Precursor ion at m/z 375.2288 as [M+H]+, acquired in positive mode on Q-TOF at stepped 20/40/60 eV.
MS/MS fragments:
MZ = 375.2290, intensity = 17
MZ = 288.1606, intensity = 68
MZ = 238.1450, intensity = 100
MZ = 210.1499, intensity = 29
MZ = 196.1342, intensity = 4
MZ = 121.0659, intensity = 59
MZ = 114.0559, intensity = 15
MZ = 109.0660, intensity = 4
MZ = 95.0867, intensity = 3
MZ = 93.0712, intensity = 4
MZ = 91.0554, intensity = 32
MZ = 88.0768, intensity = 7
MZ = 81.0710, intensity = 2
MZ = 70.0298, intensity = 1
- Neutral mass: 374.2206
- Ion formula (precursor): C21H31N2O4+
- Fragment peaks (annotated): 288.1606 C17H22NO3+; 238.1450 C13H20NO3+; 210.1499 C12H20NO2+; 121.0659 C8H9O+; 91.0554 C7H7+
- Fragment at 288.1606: C17H22NO3+
- Losses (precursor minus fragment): C4H9NO (morpholine) to 288.1606
- What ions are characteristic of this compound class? 91.0554 = benzyl/tropylium
- Elemental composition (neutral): C21H30N2O4
- Total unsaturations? 8
- What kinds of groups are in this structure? amide; methoxy; benzene ring; morpholine
- Annotation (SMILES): COc1ccccc1CNC(=O)CC1(CC(=O)N2CCOCC2)CCCC1
- Give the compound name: N-[(2-methoxyphenyl)methyl]-2-{1-[2-(morpholin-4-yl)-2-oxoethyl]cyclopentyl}acetamide
